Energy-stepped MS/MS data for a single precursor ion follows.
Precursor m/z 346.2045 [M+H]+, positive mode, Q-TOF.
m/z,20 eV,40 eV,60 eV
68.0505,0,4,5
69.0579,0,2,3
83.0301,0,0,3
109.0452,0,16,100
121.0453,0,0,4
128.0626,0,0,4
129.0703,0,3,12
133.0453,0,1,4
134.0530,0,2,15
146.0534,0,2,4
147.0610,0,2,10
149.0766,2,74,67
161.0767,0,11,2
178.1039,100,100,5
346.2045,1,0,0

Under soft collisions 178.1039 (C11H13FN+) leads; under hard collisions 109.0452 (C7H6F+) leads.
FRAGMENTS	178.1039 C11H13FN+, 161.0767 C11H10F+, 149.0766 C10H10F+, 134.0530 C9H7F+, 129.0703 C10H9+, 109.0452 C7H6F+
FORMULA	C18H24FN5O
SMILES	Fc1cccc(C2CCCN2Cc2nnnn2CC2CCOCC2)c1
NAME	5-{[2-(3-fluorophenyl)pyrrolidin-1-yl]methyl}-1-[(oxan-4-yl)methyl]-1H-1,2,3,4-tetrazole
